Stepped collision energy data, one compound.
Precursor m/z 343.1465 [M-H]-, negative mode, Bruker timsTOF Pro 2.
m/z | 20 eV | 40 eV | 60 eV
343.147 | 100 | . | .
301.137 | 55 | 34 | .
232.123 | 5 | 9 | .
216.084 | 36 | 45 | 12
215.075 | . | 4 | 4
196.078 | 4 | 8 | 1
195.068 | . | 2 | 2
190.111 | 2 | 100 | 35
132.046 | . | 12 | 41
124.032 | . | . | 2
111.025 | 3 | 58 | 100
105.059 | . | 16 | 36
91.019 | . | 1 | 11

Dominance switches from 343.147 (C19H20FN2O3-) to 111.025 (C6H4FO-) across the collision energy range.
{"formula": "C19H21FN2O3", "smiles": "CC(=O)NC(C)(C)C(=O)Nc1cccc(COc2cccc(F)c2)c1"}
